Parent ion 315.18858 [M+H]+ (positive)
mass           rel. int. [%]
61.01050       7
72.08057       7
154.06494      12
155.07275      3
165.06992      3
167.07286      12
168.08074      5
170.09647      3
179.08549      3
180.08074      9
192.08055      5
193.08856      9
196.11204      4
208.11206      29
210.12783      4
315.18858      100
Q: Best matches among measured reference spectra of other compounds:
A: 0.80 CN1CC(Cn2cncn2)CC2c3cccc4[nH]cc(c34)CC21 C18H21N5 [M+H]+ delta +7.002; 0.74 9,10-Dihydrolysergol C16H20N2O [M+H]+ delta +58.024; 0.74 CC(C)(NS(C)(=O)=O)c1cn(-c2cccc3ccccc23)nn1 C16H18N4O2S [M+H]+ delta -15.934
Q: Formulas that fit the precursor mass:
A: C17H28FO2P (+0.7 ppm), C19H26N2S (-1.2 ppm), C15H29ClF2O2 (-3.5 ppm), C21H27Cl (+3.7 ppm), C16H27FN2OS (-4.8 ppm); 12 CHNOPSFCl formulas within 5 ppm
Q: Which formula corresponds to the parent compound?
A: C19H26N2S
Q: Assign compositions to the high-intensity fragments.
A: 208.11206 C15H14N+, 193.08856 C14H11N+, 180.08074 C13H10N+, 167.07286 C12H9N+, 154.06494 C11H8N+
Q: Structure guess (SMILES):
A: C(C)CN1CC(CSC)CC2c3cccc4[nH]cc(c34)CC21
Q: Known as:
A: pergolide
Q: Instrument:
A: Orbitrap ID-X
Q: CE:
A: stepped or merged NCE 20/45/60
